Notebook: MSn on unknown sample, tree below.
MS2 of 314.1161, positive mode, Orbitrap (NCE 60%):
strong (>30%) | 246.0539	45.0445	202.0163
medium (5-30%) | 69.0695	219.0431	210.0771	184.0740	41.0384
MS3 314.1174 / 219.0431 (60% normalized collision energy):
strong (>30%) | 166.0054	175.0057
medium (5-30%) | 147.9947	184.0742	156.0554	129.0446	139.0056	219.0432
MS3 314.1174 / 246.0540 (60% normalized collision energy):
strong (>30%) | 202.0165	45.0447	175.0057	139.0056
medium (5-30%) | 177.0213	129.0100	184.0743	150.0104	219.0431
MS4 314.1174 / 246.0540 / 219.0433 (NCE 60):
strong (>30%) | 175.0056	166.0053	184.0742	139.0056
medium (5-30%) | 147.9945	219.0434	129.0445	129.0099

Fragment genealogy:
C16H17ClN5+, minus C5H8 gives C11H9ClN5+, minus CHN gives C10H8ClN4+
{"adduct": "[M+H]+", "formula": "C16H16ClN5", "smiles": "Clc1ccccc1-n1ncc2c(NC3CCCC3)ncnc21", "name": "1-(2-chlorophenyl)-N-cyclopentyl-1H-pyrazolo[3,4-d]pyrimidin-4-amine"}
